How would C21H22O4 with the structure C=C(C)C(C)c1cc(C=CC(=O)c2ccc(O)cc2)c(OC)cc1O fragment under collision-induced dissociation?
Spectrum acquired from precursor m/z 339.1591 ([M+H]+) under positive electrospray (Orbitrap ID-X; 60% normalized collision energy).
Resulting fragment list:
215.070 : 23
121.028 : 1000
111.044 : 78
107.049 : 62
69.070 : 24
65.038 : 74
